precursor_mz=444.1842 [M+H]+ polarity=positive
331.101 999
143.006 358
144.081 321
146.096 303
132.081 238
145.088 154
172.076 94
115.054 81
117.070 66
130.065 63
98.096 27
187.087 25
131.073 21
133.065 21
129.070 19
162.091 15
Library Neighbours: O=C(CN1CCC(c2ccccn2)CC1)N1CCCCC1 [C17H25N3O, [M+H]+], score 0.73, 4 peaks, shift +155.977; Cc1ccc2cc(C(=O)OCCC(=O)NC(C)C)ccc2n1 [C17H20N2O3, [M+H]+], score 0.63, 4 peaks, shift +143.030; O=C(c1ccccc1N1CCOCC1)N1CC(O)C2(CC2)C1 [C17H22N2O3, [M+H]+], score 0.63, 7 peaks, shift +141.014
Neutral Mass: 443.1776
Formula: C24H27ClFN3O2
Precursor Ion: C24H28ClFN3O2+
Fragments: 331.101 C18H17ClFN2O+, 144.081 C10H10N+, 143.006 C7H5ClF+
Groups: amide; tertiary amine; benzene ring; piperidine; aryl fluoride; aryl chloride
Smiles: O=C(CN1CCc2ccccc2C1C(=O)N1CCCCC1)NCc1ccc(F)cc1Cl
Name: N-[(2-CHLORO-4-FLUOROPHENYL)METHYL]-2-[1-(PIPERIDINE-1-CARBONYL)-1,2,3,4-TETRAHYDROISOQUINOLIN-2-YL]ACETAMIDE
Instrument: Orbitrap ID-X
Collision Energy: NCE 60
